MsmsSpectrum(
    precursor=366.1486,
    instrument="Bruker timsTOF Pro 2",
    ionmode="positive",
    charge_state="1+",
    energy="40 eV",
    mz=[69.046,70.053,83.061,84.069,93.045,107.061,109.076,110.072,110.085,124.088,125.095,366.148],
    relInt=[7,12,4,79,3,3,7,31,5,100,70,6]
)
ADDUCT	[M+H]+
FORMULA	C17H23N3O4S
SMILES	CCc1nn(C)cc1NS(=O)(=O)c1c(C)cc(C)c(CC(=O)O)c1C
